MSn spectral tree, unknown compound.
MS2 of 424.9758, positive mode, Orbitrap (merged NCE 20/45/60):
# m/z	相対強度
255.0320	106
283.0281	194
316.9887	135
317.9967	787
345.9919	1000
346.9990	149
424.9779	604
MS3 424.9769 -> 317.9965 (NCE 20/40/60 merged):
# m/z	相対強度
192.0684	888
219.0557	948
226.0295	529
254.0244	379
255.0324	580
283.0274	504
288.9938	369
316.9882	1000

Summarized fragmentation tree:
C17H11Cl2N2O5S+ -(C2H2ClNO2)-> C15H9ClNO3S+
Adduct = [M+H-H2O]+
Formula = C17H12Cl2N2O6S
Name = Lirimilast
Smiles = CS(=O)(=O)Oc1ccc2c(NC(N)=O)c(C(=O)c3ccc(Cl)cc3Cl)oc2c1
